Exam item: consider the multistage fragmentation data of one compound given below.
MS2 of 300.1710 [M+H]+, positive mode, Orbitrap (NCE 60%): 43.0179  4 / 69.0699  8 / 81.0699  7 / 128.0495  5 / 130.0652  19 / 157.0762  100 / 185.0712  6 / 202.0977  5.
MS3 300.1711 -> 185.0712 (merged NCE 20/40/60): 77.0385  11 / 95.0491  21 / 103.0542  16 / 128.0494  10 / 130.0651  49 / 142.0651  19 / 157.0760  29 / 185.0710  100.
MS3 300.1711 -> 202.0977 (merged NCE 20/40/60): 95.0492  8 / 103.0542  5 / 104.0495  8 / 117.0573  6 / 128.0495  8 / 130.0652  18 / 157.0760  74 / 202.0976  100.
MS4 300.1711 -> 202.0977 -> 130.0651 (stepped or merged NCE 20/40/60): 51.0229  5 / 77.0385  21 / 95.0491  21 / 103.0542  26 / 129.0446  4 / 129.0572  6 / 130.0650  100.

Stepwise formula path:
C17H22N3O2+ -(C6H13NO)-> C11H9N2O+
C17H22N3O2+ -(C6H10O)-> C11H12N3O+
- Give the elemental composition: C17H21N3O2
- Structure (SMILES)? CC1(NC(=O)Cc2cnn(-c3ccccc3)c2)CCOCC1
